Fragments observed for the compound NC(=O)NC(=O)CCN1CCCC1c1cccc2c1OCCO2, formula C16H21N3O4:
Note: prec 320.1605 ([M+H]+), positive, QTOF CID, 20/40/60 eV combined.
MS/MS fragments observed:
above 30% of base peak: [320.1612 [C16H22N3O4+], 303.1346 [C16H19N2O4+], 277.1554 [C15H21N2O3+], 218.1179 [C13H16NO2+], 189.0915 [C12H13O2+], 149.0601 [C9H9O2+]]
5-30%: [174.0680, 117.0701 [C9H9+]]
